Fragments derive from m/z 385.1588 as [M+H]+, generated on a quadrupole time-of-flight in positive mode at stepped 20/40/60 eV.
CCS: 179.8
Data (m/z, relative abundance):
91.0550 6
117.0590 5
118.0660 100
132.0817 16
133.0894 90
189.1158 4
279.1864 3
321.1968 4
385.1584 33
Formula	C21H24N2O3S
Groups	amide, aniline nitrogen, sulfonamide, benzene ring
Smiles	CC(=O)N1CCc2ccc(S(=O)(=O)N3c4ccccc4CC3C)cc2CC1
